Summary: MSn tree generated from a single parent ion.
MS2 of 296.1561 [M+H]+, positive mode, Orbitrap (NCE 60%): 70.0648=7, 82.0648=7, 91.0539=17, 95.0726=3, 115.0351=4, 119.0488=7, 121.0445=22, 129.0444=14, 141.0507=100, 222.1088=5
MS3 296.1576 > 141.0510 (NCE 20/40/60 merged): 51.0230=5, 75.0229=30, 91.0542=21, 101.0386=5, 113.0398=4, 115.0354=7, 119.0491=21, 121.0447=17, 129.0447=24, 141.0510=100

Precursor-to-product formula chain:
C15H20F2N3O+ -(C7H13N3O)-> C8H7F2+
Formula: C15H19F2N3O
In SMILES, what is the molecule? CN1C(=O)NC2CN(CCc3ccc(F)c(F)c3)CCC21
